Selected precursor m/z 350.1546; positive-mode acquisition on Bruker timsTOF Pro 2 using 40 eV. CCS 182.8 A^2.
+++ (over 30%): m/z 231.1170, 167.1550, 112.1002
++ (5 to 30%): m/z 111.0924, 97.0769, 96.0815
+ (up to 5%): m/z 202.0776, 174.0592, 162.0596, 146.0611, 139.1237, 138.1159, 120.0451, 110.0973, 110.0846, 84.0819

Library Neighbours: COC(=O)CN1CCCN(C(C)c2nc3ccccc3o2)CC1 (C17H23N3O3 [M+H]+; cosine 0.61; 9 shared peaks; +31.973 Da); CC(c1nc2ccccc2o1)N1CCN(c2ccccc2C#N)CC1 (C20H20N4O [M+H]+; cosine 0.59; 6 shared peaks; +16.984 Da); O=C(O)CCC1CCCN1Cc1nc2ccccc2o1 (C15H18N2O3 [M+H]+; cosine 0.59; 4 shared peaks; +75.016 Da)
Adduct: [M+H]+
Candidate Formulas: C13H22F2N5O2P (-1.7 ppm), C17H23N3O3S (+3.8 ppm), C14H19N7O4 (-7.2 ppm), C17H26ClF2NS (+8.8 ppm); 58 CHNOPSFCl formulas within 10 ppm
Formula: C17H23N3O3S
Fragments: 231.1170 C10H19N2O2S+; 167.1550 C10H19N2+; 146.0611 C9H8NO+; 139.1237 C8H15N2+; 112.1002 C6H12N2+; 111.0924 C6H11N2+; 97.0769 C5H9N2+; 96.0815 C6H10N+
Smiles: CC(c1nc2ccccc2o1)N1CCN(C2CCS(=O)(=O)C2)CC1
Name: 3-{4-[1-(1,3-benzoxazol-2-yl)ethyl]piperazin-1-yl}-1lambda6-thiolane-1,1-dione
